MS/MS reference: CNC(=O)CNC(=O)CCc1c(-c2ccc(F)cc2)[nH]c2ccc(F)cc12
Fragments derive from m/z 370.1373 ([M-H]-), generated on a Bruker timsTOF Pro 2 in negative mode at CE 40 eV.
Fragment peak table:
Product m/z|Abundance|assignment
87.056|100|C3H7N2O-
129.067|16|C5H9N2O2-
228.063|14|C14H8F2N-
CCS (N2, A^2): 180.1
